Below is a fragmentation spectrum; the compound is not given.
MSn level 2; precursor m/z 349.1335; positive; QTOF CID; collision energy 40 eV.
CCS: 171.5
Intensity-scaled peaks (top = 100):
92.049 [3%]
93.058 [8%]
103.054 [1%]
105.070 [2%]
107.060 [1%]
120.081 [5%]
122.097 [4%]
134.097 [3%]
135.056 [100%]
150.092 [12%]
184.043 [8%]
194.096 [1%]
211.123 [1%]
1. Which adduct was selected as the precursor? [M+H]+
2. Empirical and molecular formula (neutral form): C16H20N4O3S
3. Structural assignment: CC(c1ccc(S(N)(=O)=O)cc1)N(C)C(=O)NCc1cccnc1
4. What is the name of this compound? 1-methyl-3-[(pyridin-3-yl)methyl]-1-[1-(4-sulfamoylphenyl)ethyl]urea
